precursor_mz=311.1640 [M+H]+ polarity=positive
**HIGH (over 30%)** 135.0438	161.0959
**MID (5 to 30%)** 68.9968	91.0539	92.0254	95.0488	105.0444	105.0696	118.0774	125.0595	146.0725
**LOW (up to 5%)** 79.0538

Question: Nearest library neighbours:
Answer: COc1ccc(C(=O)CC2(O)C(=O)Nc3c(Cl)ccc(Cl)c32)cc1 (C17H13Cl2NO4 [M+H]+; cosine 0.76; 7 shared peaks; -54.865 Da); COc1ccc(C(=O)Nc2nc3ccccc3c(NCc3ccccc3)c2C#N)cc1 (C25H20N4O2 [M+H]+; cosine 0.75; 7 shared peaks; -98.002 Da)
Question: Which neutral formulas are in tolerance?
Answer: C20H22O3 (-0.6 ppm), C12H24ClFN4O2 (-1.5 ppm), C15H25F3OS (-3.5 ppm); 16 CHNOPSFCl formulas within 5 ppm
Question: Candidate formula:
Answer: C20H22O3
Question: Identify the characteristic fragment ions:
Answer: 135.0438 = methylenedioxybenzyl or methoxybenzoyl
Question: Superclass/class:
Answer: Chalcones and dihydrochalcones
Question: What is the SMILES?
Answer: COc1ccc(C(=O)CC(=O)c2ccc(C(C)(C)C)cc2)cc1
Question: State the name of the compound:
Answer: Avobenzone
Question: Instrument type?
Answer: Orbitrap ID-X
Question: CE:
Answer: 60% (normalized)
